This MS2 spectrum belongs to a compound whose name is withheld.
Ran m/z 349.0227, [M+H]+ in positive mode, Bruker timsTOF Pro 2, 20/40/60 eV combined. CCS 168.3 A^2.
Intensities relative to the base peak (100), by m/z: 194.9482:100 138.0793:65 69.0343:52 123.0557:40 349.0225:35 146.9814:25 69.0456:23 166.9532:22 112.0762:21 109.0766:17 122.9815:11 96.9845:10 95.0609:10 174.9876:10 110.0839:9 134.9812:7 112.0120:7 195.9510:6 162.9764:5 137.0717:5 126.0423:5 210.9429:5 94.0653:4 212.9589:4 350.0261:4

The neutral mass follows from [M+H]+ as 349.0227 - 1.0073 = 348.0154 Da.
Accurate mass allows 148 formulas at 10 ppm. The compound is C13H11ClF2N2O3S (+2.1 ppm, 8 rings plus double bonds).
Product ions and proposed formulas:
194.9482 C6H2ClF2OS+, loss of C7H10N2O2
146.9814 C6H2ClF2+, loss of C7H10N2O3S
138.0793 C7H10N2O+, loss of C6H2ClF2O2S
123.0557 C6H7N2O+, loss of C7H5ClF2O2S
69.0456 C3H5N2+, loss of C10H7ClF2O3S
Conclusion: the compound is Cc1noc(C2CC2)c1NS(=O)(=O)c1c(Cl)ccc(F)c1F, formula C13H11ClF2N2O3S.
